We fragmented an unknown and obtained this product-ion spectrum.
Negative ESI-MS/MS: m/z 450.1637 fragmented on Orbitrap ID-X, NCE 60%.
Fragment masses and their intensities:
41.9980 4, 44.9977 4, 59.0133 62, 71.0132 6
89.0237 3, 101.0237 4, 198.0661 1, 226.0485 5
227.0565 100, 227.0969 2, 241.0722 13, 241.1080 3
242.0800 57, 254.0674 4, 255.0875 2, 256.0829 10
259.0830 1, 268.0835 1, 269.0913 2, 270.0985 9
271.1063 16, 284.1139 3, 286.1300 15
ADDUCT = [M+HCOO]-
NEUTRAL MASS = 405.1648
PRECURSOR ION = C19H24N5O8-
FRAGMENTS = 71.0132 C3H3O2-; 59.0133 C2H3O2-; 41.9980 CNO-
DIAGNOSTIC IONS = 41.9980 = cyanate
FORMULA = C18H23N5O6
RDBE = 10
CLASS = Organoheterocyclic compounds > Pteridines and derivatives
NP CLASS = Alkaloids / Pseudoalkaloids / pteridine alkaloids
GROUPS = alcohol; aniline nitrogen; benzene ring; pyrimidine
NAME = Roseoflavin
SMILES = Cc1cc2nc3c(=O)[nH]c(=O)nc-3n(CC(O)C(O)C(O)CO)c2cc1N(C)C
REPORTED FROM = Streptomyces coelicolor, Streptomyces albidoflavus
